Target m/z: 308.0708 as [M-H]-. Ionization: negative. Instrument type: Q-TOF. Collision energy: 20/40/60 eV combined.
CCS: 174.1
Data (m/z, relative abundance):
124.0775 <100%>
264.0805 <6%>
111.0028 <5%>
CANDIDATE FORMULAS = C13H15N3O4S (-0.8 ppm), C14H8FN7O (+2.1 ppm), C16H17ClFNS (+8.6 ppm); 58 CHNOPSFCl formulas within 10 ppm
FORMULA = C13H15N3O4S
FRAGMENTS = 264.0805 C12H14N3O2S-, 124.0775 C7H10NO-, 111.0028 C4H3N2S-
SMILES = CC(C)(C)c1cc(C(=O)NCc2nc(C(=O)O)cs2)no1
